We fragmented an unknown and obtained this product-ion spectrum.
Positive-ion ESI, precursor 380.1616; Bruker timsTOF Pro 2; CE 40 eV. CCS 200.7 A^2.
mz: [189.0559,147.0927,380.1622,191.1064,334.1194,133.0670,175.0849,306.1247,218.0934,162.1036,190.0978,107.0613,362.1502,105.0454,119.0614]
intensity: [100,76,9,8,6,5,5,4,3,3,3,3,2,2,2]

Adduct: [M+H]+
Q: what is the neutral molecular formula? C21H21N3O4
Output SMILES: COc1cccc2c(C)c(C(=O)NC3CCCN(c4cccnc4)C3=O)oc12
What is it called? 7-methoxy-3-methyl-N-[2-oxo-1-(pyridin-3-yl)piperidin-3-yl]-1-benzofuran-2-carboxamide
